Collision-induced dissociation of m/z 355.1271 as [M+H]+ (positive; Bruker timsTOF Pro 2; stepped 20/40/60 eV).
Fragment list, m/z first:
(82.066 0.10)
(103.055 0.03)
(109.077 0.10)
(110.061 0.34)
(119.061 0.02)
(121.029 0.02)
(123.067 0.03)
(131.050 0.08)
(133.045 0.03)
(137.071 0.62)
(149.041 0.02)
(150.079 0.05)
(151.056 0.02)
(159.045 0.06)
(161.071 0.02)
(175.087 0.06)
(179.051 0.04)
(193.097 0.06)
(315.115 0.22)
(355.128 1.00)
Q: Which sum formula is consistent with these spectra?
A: C17H17F3N2O3
Q: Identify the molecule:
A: 3-{2-hydroxy-3-[2-(trifluoromethyl)phenoxy]propyl}-3H,4H,5H,6H,7H-cyclopenta[d]pyrimidin-4-one
Q: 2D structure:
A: O=c1c2c(ncn1CC(O)COc1ccccc1C(F)(F)F)CCC2
